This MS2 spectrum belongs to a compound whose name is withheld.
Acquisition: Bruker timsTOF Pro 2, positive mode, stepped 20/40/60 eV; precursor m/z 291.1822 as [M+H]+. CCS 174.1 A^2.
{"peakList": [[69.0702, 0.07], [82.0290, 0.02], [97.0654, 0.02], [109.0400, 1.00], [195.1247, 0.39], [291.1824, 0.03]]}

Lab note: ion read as [M+H]+, so M = 291.1822 - 1.0073 = 290.1749 Da.
10 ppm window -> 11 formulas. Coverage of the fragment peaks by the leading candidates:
C8H22N10S -0.1 ppm, 100%
C15H22N4O2 +2.2 ppm, 100%
C10H23ClN8 +5.2 ppm, 100%
Fragments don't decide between C15H22N4O2 and C8H22N10S here. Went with C15H22N4O2 (+2.2 ppm, RDBE 7).
Which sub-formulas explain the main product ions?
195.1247 C9H15N4O+, loss of C6H8O
109.0400 C5H5N2O+, loss of C10H18N2O
69.0702 C5H9+, loss of C10H14N4O2
Portions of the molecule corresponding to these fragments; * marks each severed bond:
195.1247 *N1CCN(C(=O)c2cnn(C)c2)CC1
109.0400 *C(=O)c1cnn(C)c1
69.0702 *C1CCCC1
Compound: Cn1cc(C(=O)N2CCN(C(=O)C3CCCC3)CC2)cn1; Formula: C15H22N4O2
